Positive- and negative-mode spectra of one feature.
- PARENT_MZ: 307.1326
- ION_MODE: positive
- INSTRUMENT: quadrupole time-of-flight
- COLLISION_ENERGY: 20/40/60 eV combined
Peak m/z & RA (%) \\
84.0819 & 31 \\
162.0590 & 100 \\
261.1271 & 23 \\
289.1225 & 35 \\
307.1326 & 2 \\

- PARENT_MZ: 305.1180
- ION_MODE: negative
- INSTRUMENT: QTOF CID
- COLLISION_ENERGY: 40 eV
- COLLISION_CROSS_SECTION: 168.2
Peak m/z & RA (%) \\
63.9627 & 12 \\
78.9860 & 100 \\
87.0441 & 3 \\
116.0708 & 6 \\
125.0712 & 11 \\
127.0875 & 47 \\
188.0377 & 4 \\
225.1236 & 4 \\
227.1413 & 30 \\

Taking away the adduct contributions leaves 306.1253 from 307.1326 as [M+H]+, 306.1253 from 305.1180 as [M-H]-.
Formula	C12H22N2O5S
Fragments	from the [M+H]+ precursor, 289.1225 C12H21N2O4S+, 261.1271 C11H21N2O3S+, 162.0590 C6H12NO2S+, 84.0819 C5H10N+
Smiles	CC(C)(CNC(=O)C1CCCCN1S(C)(=O)=O)C(=O)O
